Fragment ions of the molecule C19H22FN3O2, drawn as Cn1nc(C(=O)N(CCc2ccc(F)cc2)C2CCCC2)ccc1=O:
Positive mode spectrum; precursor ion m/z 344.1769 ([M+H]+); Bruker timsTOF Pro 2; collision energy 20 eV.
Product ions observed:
| m/z | rel. int. | ion |
|---|---|---|
| 123.061 | 236 | C8H8F+ |
| 137.035 | 99 | C6H5N2O2+ |
| 276.116 | 761 | C14H15FN3O2+ |
| 344.179 | 999 | C19H23FN3O2+ |
